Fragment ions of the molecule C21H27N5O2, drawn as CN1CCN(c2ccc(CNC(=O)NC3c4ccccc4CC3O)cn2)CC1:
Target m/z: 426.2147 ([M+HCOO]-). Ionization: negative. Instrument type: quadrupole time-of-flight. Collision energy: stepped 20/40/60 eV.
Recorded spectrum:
362.198 (100) C21H24N5O-
380.209 (92) C21H26N5O2-
130.066 (57) C9H8N-
148.076 (23) C9H10NO-
231.125 (18) C12H15N4O-
426.209 (5)
174.056 (3) C10H8NO2-
352.212 (2) C20H26N5O-
CCS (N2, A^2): 215.6
